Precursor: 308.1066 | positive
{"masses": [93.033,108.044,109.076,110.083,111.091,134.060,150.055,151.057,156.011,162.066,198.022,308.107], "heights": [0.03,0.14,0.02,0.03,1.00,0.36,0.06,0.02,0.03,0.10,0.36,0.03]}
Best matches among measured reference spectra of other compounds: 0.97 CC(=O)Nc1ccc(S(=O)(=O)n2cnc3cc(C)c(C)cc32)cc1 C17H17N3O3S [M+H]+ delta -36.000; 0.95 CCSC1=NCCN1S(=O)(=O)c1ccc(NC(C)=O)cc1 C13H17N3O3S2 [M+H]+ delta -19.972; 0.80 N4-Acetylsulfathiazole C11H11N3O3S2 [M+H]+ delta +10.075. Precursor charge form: [M+H]+. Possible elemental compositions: C12H11F2N7O (0.0 ppm), C14H17N3O3S (+0.9 ppm), C9H20F3N3OS2 (-2.2 ppm), C10H21F3NO2PS (+3.4 ppm); 25 CHNOPSFCl formulas within 5 ppm. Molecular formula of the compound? C14H17N3O3S. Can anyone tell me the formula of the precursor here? C14H18N3O3S+. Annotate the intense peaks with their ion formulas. 198.022 C8H8NO3S+; 156.011 C6H6NO2S+; 134.060 C8H8NO+; 111.091 C6H11N2+. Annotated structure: CCc1nc(C)cn1S(=O)(=O)c1ccc(NC(C)=O)cc1. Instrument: Orbitrap ID-X. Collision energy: 30% (normalized).
